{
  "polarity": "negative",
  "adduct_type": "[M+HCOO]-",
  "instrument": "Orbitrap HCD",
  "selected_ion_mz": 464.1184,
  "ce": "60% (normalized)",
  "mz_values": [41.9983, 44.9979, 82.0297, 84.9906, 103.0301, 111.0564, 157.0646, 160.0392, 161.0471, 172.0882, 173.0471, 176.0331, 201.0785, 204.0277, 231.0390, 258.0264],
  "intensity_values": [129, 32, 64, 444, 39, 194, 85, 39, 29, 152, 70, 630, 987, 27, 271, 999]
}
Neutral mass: 419.1205. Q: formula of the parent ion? C20H17F3N5O5-. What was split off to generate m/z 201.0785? C10H8F3NO4. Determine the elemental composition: C19H16F3N5O3. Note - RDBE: 13. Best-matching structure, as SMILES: O=C(Cn1nc(-c2cccnc2)n(C2CC2)c1=O)Nc1ccc(OC(F)(F)F)cc1.
